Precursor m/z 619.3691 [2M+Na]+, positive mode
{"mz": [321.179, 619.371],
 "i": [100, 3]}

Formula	C15H26N2O4
Precursor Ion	C30H52N4NaO8+
Fragments	321.179 C15H26N2NaO4+
Instrument	Bruker timsTOF Pro 2
Collision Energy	20 eV
Ccs	238.7
